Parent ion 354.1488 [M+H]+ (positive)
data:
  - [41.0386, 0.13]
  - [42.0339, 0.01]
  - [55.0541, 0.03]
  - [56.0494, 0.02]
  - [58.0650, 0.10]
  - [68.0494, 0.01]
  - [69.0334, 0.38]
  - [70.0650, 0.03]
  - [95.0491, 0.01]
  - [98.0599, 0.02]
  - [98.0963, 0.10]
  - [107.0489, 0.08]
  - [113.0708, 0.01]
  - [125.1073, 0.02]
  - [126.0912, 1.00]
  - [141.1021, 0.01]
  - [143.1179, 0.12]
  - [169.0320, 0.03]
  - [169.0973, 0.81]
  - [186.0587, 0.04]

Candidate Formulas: C16H23N3O4S (+1.7 ppm), C18H25Cl2N3 (-2.9 ppm), C14H28NO5PS (-3.0 ppm), C14H25FNO6P (+3.3 ppm); 32 CHNOPSFCl formulas within 5 ppm
Formula: C16H23N3O4S
Fragments: 169.0973 C8H13N2O2+; 143.1179 C7H15N2O+; 126.0912 C7H12NO+; 69.0334 C4H5O+; 41.0386 C3H5+
Smiles: CC(CN1CCCC1=O)NC(=O)NCc1ccc(S(C)(=O)=O)cc1
Name: 1-[(4-methanesulfonylphenyl)methyl]-3-[1-(2-oxopyrrolidin-1-yl)propan-2-yl]urea
Instrument: Orbitrap ID-X, MSn scans merged into one pseudo-MS2
Collision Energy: stepped or merged NCE 15/20/40/60
